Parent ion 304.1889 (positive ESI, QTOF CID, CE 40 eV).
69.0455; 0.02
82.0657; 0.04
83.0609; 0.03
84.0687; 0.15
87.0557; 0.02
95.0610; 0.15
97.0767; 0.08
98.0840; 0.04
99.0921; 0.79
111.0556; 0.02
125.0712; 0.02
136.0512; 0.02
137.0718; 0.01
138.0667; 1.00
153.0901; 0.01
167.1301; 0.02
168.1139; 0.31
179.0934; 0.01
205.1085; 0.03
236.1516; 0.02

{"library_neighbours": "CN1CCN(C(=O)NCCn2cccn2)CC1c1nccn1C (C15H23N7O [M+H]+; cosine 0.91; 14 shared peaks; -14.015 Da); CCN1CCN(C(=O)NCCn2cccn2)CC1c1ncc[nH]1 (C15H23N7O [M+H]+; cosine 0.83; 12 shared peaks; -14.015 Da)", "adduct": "[M+H]+", "formula": "C14H21N7O", "groups": "tertiary amine; urea; piperazine; imidazole; pyrazole", "smiles": "CN1CCN(C(=O)NCCn2cccn2)CC1c1ncc[nH]1"}
